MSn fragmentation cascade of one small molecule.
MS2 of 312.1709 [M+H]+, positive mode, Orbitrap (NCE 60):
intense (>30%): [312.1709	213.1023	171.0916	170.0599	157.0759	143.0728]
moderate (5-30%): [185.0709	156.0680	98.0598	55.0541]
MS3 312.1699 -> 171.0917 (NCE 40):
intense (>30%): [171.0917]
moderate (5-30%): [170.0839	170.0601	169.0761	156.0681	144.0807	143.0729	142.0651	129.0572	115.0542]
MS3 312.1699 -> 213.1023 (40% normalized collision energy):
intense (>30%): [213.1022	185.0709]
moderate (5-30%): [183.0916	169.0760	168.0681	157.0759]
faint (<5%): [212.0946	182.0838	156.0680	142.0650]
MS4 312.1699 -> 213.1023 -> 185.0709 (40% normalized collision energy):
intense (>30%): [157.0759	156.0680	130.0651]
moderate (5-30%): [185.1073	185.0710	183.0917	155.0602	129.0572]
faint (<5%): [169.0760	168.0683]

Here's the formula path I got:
C18H22N3O2+ -(C7H11NO2)-> C11H11N2+
C18H22N3O2+ -(C5H9NO)-> C13H13N2O+ -(C2H4)-> C11H9N2O+
Formula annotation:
C18H21N3O2
2D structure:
O=C(C1CN(c2ccnc3ccccc23)CCO1)N1CCCC1
Name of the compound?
4-[2-(pyrrolidine-1-carbonyl)morpholin-4-yl]quinoline
